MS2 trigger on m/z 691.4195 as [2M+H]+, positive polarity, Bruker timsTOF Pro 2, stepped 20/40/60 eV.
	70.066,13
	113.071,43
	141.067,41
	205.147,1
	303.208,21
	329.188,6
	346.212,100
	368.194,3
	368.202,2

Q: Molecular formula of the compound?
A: C19H27N3O3
Q: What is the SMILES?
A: NC(=O)N1CCCC1C(=O)Nc1ccc(OCC2CCCCC2)cc1
